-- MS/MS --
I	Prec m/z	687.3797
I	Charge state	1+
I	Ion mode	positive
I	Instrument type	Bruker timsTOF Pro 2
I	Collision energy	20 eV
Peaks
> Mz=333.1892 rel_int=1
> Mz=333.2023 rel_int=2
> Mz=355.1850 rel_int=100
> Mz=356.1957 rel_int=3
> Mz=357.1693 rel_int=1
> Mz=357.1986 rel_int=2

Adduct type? [2M+Na]+. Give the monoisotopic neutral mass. 332.1961. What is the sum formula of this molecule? C16H24N6O2.
